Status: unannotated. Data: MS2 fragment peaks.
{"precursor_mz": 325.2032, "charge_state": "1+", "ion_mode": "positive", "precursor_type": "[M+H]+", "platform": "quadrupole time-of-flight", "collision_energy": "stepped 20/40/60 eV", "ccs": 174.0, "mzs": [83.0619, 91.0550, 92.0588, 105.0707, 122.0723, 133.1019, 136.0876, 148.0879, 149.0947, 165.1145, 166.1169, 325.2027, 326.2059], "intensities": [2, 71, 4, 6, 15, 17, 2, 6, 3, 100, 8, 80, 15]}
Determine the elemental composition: C19H24N4O. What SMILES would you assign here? CC(C)C(C(=O)N1CCN(c2cccnn2)CC1)c1ccccc1.
